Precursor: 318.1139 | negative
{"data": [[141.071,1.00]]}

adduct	[M-H]-
formula	C20H17NO3
smiles	O=C(Cc1cccc2ccccc12)NCc1ccc(C(=O)O)cc1
instrument	Bruker timsTOF Pro 2
collision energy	40 eV
ccs	188.3
